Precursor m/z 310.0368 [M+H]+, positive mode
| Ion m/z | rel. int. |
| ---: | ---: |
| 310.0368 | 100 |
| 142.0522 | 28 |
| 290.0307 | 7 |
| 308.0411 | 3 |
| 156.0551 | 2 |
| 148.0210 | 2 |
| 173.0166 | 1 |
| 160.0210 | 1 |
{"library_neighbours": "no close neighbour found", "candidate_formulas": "C12H6F3N5S (-0.3 ppm), C9H7F4N5OS (-3.9 ppm), C8H10Cl2FN7O (-4.1 ppm); 39 CHNOPSFCl formulas within 5 ppm", "formula": "C12H6F3N5S", "fragments": "290.0307 C12H6F2N5S+", "smiles": "c1(C(F)(F)F)nnc2sc(-c3c[nH]c4ccccc34)nn12", "instrument": "Orbitrap ID-X", "collision_energy": "NCE 20"}
